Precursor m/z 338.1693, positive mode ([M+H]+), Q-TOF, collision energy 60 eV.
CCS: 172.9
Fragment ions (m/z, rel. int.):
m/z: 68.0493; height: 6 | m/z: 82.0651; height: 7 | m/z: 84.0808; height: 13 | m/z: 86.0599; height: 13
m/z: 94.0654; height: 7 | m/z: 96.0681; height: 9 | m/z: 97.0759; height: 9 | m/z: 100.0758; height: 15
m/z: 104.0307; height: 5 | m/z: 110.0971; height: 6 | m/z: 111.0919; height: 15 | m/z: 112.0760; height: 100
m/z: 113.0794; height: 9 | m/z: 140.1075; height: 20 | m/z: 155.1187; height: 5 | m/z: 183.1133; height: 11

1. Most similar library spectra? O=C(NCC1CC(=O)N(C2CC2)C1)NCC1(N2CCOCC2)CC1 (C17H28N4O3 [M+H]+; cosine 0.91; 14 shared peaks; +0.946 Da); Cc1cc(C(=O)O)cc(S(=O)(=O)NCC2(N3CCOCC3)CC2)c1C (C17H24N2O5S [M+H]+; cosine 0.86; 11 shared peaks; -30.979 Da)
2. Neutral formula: C14H22F3N3O3
3. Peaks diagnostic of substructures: 100.0758 = methylene-morpholinium
4. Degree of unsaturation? 4
5. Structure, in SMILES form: N1(C2(CNC(=O)N3CC(OC)(C(F)(F)F)C3)CC2)CCOCC1
